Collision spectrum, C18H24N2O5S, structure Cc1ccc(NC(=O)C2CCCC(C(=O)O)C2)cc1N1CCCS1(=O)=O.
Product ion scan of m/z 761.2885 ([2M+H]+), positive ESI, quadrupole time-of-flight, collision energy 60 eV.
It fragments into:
strong (>30%): 227.0855
medium (5-30%): 135.0928 [C8H11N2+] 161.0721 [C9H9N2O+] 269.1661 [C17H21N2O+]
weak (<5%): 161.1081 [C10H13N2+] 243.1502 [C15H19N2O+]
